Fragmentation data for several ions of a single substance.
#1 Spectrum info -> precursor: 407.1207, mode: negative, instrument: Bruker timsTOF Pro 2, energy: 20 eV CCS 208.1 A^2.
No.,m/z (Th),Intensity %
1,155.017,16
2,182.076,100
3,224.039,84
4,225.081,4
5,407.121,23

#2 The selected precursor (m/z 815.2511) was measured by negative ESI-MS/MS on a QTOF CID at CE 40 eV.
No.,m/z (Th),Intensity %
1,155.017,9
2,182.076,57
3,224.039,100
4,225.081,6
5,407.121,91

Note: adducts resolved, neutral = 408.1280 from 407.1207 as [M-H]-; 408.1292 from 815.2511 as [2M-H]-.
formula: C18H24N4O3S2
fragments: from the [M-H]- precursor, 225.081 C9H13N4OS-; 224.039 C10H10NO3S-; 182.076 C8H12N3S-; 155.017 C7H7O2S-
smiles: O=C(NCCS(=O)(=O)Cc1ccccc1)Nc1nnc(C2CCCCC2)s1
